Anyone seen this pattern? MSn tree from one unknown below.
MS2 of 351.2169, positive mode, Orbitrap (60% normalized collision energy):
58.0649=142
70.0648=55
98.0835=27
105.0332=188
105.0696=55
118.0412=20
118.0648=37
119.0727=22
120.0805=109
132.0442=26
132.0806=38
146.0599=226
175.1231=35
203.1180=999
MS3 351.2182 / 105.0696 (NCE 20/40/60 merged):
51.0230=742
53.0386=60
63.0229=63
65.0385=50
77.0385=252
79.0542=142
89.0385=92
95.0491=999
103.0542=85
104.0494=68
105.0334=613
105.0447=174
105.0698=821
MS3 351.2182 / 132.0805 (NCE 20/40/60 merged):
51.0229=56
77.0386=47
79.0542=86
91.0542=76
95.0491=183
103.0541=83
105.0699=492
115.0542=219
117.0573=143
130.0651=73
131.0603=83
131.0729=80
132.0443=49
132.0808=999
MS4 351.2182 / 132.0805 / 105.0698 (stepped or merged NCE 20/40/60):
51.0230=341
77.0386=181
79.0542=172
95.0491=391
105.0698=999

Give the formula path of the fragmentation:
C21H27N4O+, minus C13H18N4O gives C8H9+
C21H27N4O+, minus C12H17N3O gives C9H10N+, minus CHN gives C8H9+
Precursor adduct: [M+H]+
What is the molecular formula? C21H26N4O
Connectivity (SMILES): CN1CCN(c2ccc(C(=O)Nc3ccc(C4CC4N)cc3)cc2)CC1
